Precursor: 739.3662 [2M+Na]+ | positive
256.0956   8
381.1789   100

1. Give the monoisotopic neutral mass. 358.1893
2. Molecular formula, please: C20H26N2O4
3. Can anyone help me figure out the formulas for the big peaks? 381.1789 C20H26N2NaO4+; 256.0956 C13H15NNaO3+
4. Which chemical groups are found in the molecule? carboxylic acid; amide; benzene ring
5. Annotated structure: CC(=O)N1CCc2ccccc2C1CC(=O)NC1(C(=O)O)CCCCC1
6. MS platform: Bruker timsTOF Pro 2
7. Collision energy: 40 eV
8. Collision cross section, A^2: 271.6
